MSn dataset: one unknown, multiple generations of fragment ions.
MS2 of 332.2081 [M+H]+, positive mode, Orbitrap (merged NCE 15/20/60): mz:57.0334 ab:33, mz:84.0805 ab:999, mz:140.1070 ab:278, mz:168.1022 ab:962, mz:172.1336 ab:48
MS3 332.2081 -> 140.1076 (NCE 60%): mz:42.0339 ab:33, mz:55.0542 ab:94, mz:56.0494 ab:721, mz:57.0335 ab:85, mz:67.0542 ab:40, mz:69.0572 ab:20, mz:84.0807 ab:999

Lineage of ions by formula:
C17H26N5O2+ -(C9H12N4O)-> C8H14NO+
formula	C17H25N5O2
smiles	CCC(=O)N1CCCCC1C(=O)N1CCN(c2ncccn2)CC1
